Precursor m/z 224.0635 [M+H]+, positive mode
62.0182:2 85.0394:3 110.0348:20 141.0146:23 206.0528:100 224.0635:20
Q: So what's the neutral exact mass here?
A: 223.0557
Q: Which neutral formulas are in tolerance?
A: C5H13N5OS2 (+0.3 ppm), C12H11ClFN (-0.8 ppm), C10H7F2N3O (+2.3 ppm), C7H8F3N3O2 (-2.9 ppm)
Q: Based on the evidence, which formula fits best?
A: C10H7F2N3O
Q: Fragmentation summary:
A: 206.0528 C10H6F2N3+, 141.0146 C7H3F2O+, 110.0348 C4H4N3O+
Q: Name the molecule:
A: CRAC intermediate 1
Q: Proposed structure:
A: O=C(Nc1ccn[nH]1)c1c(F)cccc1F
Q: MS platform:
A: Orbitrap ID-X
Q: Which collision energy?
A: NCE 30
